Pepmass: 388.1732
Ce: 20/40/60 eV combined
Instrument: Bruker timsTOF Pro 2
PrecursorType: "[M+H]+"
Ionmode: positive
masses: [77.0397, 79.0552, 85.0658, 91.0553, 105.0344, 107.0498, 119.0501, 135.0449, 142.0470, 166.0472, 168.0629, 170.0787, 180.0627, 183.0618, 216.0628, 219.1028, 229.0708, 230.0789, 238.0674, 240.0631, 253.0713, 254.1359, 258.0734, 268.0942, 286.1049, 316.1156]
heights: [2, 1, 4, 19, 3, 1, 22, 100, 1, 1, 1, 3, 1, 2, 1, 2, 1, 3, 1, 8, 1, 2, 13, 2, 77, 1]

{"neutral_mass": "387.1646", "precursor_ion": "C22H24F2NO3+", "fragments": "286.1049 C17H14F2NO+, 258.0734 C15H10F2NO+, 240.0631 C15H8F2N+", "formula": "C22H23F2NO3", "rdbe": "11", "groups": "amide, benzene ring, aryl fluoride", "smiles": "O=C(c1ccccc1COC1CCOCC1)N1CCCc2cc(F)c(F)cc21", "name": "6,7-difluoro-1-{2-[(oxan-4-yloxy)methyl]benzoyl}-1,2,3,4-tetrahydroquinoline"}
